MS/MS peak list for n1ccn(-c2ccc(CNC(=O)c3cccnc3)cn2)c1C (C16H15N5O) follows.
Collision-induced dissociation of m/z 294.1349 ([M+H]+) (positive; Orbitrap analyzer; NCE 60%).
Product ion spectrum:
78.034 0.538; 80.049 0.229; 96.044 0.149; 104.049 0.223; 105.044 0.389; 106.029 1.000; 108.044 0.132; 118.065 0.216; 119.060 0.092; 131.060 0.428; 132.068 0.506; 145.076 0.300; 146.071 0.135; 146.084 0.092; 172.087 0.206; 173.095 0.995
